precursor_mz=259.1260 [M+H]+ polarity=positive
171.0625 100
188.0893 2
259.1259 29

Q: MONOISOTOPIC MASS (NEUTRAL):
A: 258.1180
Q: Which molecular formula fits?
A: C12H16F2N2O2
Q: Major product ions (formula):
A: 171.0625 C9H9F2O+
Q: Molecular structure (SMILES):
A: CCNC(=O)NCc1cccc(OCC(F)F)c1
Q: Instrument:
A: Bruker timsTOF Pro 2
Q: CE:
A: 20 eV
Q: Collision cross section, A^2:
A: 157.0
